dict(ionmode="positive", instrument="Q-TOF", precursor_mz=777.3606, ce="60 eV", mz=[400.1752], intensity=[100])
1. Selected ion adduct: [2M+Na]+
2. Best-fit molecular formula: C21H23N5O2
3. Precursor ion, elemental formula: C42H46N10NaO4+
